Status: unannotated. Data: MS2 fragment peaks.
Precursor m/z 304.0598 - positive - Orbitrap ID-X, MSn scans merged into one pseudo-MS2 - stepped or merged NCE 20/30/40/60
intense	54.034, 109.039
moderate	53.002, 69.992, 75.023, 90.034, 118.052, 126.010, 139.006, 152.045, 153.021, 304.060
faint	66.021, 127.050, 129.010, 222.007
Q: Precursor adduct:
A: [M+H]+
Q: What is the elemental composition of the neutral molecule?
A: C13H10ClN5O2
Q: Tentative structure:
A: Cn1nccc1C(=O)Nc1nnc(-c2ccccc2Cl)o1
